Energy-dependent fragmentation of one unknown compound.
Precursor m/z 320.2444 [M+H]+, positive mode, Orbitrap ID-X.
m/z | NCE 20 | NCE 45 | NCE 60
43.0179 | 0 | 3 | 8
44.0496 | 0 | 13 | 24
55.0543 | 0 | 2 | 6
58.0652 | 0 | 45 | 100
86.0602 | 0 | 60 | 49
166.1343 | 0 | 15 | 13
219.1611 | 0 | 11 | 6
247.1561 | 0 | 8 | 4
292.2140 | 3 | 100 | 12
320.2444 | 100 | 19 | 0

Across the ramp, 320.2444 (C17H30N5O+) is the base peak at the low end and 58.0652 (C3H8N+) at the high end.
Assign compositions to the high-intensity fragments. 292.2140 C15H26N5O+, 219.1611 C12H19N4+, 86.0602 C4H8NO+, 58.0652 C3H8N+, 44.0496 C2H6N+. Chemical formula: C17H29N5O. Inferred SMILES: C1CC(c2nnc(N3CC(C)CC(C)C3)n2CC(=O)N(C)C)C1.
